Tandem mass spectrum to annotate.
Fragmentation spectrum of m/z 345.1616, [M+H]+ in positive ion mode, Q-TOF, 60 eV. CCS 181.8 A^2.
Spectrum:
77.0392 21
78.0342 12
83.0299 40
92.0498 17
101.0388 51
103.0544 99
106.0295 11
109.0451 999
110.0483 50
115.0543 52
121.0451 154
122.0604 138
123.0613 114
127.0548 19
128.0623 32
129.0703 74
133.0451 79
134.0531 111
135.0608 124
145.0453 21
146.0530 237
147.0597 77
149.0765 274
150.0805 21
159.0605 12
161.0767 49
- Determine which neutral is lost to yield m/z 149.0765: C9H12N2O3
- Deduce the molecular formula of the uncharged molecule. C19H21FN2O3
- Structure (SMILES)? N(Cc1cc(OC)ccn1)C(=O)C1(c2cccc(F)c2)CCOCC1
